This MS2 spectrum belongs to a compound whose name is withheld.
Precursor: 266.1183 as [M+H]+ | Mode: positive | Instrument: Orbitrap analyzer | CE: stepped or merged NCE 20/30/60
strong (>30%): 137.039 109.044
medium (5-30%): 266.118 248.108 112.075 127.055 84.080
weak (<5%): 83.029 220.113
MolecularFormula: C14H16FNO3. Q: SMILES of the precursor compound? Cc1cc(C(=O)N2CCCC(C(=O)O)C2)ccc1F.
